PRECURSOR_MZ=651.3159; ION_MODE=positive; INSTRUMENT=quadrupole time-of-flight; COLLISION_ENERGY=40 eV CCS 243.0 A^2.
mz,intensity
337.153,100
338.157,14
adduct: [2M+Na]+
neutral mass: 314.1630
formula: C18H22N2O3
fragments: 337.153 C18H22N2NaO3+
